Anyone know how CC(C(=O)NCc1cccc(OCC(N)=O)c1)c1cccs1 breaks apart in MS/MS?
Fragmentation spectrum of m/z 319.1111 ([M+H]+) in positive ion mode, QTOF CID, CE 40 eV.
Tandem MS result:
Mz = [107.049,164.071,111.027,77.039,79.054,85.010,113.042,91.054,125.042,106.065,147.044,123.027]
int = [100,63,22,8,7,4,4,4,3,3,3,2]
